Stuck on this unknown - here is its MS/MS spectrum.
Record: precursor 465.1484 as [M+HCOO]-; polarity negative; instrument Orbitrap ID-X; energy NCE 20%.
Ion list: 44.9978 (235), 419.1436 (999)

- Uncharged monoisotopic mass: 420.1508
- Deduce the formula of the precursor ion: C25H25N2O5S-
- Fragment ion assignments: 419.1436 C24H23N2O3S-
- Assign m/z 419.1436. C24H23N2O3S-
- Which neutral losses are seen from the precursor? CH2O2 (formic acid from the adduct) to 419.1436
- Anyone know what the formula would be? C24H24N2O3S
- Equivalents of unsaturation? 14
- Identify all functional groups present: amide; methoxy; benzene ring; thiophene
- Structure, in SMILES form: COc1ccc(CCC(=O)Nc2ccc3c(c2)CN(C(=O)c2cccs2)CC3)cc1
